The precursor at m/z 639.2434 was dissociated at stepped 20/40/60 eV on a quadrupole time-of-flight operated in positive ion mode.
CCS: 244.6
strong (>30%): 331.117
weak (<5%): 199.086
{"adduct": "[2M+Na]+", "formula": "C17H16N4O2", "fragments": "331.117 C17H16N4NaO2+; 199.086 C12H11N2O+", "rdbe": "12", "smiles": "C1(c2nc(CN(C)C(=O)c3ccc4ccccc4n3)no2)CC1"}
